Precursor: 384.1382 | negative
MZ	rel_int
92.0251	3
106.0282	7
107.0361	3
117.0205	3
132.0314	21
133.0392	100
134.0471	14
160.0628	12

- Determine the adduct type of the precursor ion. [M-H]-
- Candidate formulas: C15H30Cl2N3O2P (+0.5 ppm), C16H27F3NO2PS (+0.7 ppm), C21H16FN7 (+0.9 ppm), C17H21F2N3O5 (+1.4 ppm), C10H24ClF4N7S (+4.2 ppm); 54 CHNOPSFCl formulas within 5 ppm
- Which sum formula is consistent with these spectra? C21H16FN7
- Identify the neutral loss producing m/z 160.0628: C14H9FN2
- In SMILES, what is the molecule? CC(Nc1ncnc2nc[nH]c12)c1cc2ccc(F)cc2nc1-c1ccccn1
- Which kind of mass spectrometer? Orbitrap ID-X
- CE: 60% (normalized)
